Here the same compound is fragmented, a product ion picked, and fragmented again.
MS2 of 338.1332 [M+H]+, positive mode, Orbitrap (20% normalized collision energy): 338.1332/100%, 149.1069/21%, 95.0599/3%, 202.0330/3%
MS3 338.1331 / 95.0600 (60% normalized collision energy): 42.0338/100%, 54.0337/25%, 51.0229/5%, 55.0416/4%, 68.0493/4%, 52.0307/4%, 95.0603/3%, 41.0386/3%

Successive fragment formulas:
C16H21FN3O2S+, minus C11H14FNO2S gives C5H7N2+
Q: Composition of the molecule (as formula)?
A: C16H20FN3O2S
Q: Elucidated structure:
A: Cc1cc(F)ccc1S(=O)(=O)N1CCCC(c2cnn(C)c2)C1
